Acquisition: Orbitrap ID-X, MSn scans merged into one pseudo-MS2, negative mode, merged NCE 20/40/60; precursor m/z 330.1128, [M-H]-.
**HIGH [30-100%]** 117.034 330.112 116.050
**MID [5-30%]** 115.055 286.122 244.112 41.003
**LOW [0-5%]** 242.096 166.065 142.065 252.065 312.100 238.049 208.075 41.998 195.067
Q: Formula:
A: C21H17NO3
Q: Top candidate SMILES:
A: O=C1CC(c2ccccc2)Cc2[nH]c(=O)c(-c3ccccc3)c(O)c21
